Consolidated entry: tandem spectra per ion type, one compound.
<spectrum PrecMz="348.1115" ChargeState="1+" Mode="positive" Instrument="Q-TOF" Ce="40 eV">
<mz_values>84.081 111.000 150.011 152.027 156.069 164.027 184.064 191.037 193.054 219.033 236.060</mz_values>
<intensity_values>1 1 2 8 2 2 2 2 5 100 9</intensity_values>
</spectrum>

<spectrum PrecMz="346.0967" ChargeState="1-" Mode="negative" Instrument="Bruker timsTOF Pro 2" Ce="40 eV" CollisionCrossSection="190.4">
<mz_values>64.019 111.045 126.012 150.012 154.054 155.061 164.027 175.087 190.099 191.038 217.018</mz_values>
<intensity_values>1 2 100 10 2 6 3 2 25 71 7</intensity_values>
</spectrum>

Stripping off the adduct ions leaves 347.1042 from 348.1115 as [M+H]+, 347.1040 from 346.0967 as [M-H]-.
Neutral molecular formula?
C17H18ClN3O3
What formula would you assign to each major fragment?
from the [M+H]+ precursor, 236.060 C11H11ClN3O+, 219.033 C11H8ClN2O+, 193.054 C10H10ClN2+
Assigned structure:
Cc1c(C(=O)NC(C)(C(=O)O)C2CC2)cnn1-c1cccc(Cl)c1
Which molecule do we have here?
2-{[1-(3-chlorophenyl)-5-methyl-1H-pyrazol-4-yl]formamido}-2-cyclopropylpropanoic acid
